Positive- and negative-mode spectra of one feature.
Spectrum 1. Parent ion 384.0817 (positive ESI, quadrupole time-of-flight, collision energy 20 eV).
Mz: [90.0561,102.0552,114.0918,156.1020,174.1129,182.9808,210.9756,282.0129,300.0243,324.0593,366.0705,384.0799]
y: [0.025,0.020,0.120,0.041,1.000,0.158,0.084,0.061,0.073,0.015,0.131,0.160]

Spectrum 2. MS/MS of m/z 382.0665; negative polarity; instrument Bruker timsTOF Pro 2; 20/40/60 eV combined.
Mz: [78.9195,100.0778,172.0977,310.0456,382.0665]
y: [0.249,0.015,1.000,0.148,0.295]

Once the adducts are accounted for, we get 383.0744 from 384.0817 as [M+H]+, 383.0738 from 382.0665 as [M-H]-.
FORMULA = C17H22BrNO4
FRAGMENTS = from the [M-H]- precursor, 310.0456 C14H17BrNO2-; 172.0977 C8H14NO3-; 78.9195 Br-
SMILES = O=C(O)CCN(C(=O)CCc1ccccc1Br)C1CCOCC1
